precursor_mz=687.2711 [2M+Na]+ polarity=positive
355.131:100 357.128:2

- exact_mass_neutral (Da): 332.1404
- Anyone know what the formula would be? C17H21ClN4O
- Precursor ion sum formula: C34H42Cl2N8NaO2+
- Which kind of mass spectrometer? Bruker timsTOF Pro 2
- CE: 60 eV
- Collision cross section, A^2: 257.0
